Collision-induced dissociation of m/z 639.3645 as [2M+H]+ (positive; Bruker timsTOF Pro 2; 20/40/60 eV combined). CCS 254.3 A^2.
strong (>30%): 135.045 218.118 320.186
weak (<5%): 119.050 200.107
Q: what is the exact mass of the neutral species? 319.1784
Ion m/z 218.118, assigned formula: C13H16NO2+
Top-ranked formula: C18H25NO4
Number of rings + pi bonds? 7
Elucidated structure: O=C(c1cccc(CO)c1)N1CCC(OCC2CCCO2)CC1
Which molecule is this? (3-{4-[(oxolan-2-yl)methoxy]piperidine-1-carbonyl}phenyl)methanol
